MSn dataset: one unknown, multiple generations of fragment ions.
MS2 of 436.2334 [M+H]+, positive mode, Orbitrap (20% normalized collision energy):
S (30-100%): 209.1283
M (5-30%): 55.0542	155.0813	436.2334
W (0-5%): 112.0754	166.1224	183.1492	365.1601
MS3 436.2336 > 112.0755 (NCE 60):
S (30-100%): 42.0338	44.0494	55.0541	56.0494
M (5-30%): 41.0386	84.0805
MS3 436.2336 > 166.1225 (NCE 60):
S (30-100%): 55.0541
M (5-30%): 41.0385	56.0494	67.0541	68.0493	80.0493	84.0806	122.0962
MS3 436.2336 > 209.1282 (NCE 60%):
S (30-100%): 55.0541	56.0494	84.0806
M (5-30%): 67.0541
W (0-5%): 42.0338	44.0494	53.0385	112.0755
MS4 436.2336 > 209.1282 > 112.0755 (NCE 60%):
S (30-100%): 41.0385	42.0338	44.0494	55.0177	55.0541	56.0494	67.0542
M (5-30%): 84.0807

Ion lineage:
C24H30N5O3+ -(C18H20N4O2)-> C6H10NO+
C24H30N5O3+ -(C14H14N4O2)-> C10H16NO+
C24H30N5O3+ -(C13H13N3O)-> C11H17N2O2+ -(C5H7NO)-> C6H10NO+
FORMULA	C24H29N5O3
SMILES	O=C(Nc1ccccc1)Nc1ccc(NC(=O)N2CCCC(C(=O)NCC3CC3)C2)cc1
NAME	N3-(CYCLOPROPYLMETHYL)-N1-{4-[(PHENYLCARBAMOYL)AMINO]PHENYL}PIPERIDINE-1,3-DICARBOXAMIDE
